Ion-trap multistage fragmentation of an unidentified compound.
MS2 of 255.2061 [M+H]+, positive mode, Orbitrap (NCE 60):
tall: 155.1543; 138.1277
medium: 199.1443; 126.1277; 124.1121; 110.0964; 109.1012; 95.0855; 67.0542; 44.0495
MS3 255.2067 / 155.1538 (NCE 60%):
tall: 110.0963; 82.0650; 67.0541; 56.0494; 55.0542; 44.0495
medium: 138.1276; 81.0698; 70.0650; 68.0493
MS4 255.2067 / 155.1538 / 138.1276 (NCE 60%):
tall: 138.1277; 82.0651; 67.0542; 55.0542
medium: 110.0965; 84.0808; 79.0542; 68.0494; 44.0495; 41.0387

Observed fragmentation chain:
C14H27N2O2+, minus C5H8O2 gives C9H19N2+, minus H3N gives C9H16N+
- Proposed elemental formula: C14H26N2O2
- What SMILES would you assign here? CC(C)(C)OC(=O)N1CCC2(CCCNC2)CC1
